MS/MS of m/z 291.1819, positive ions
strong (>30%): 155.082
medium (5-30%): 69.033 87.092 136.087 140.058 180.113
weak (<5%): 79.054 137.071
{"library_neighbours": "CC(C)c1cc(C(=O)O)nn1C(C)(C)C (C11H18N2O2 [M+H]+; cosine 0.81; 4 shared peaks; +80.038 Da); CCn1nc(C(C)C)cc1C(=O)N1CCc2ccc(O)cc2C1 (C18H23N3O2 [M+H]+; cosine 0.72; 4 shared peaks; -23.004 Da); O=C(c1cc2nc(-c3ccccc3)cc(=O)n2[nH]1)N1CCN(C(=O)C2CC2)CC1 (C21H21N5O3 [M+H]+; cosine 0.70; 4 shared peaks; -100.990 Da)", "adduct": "[M+H]+", "candidate_formulas": "C8H22N10S (-1.2 ppm), C15H22N4O2 (+1.2 ppm), C15H30OS2 (+2.8 ppm), C10H23ClN8 (+4.1 ppm); 6 CHNOPSFCl formulas within 5 ppm", "formula": "C15H22N4O2", "groups": "amide; piperazine; pyrazole", "smiles": "CC(C)c1cc(C(=O)N2CCN(C(=O)C3CC3)CC2)n[nH]1", "instrument": "Orbitrap ID-X", "collision_energy": "60% (normalized)"}
